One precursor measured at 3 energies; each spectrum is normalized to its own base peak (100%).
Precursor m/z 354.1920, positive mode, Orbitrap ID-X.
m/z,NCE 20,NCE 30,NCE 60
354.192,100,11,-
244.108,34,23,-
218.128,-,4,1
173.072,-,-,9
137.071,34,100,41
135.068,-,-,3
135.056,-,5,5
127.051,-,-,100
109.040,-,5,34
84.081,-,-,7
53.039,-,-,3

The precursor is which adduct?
[M+H]+
Q: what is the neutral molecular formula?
C19H23N5O2
Report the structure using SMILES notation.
CCn1nc(C)cc1C(=O)N1CCC(n2c(=O)[nH]c3ccccc32)CC1
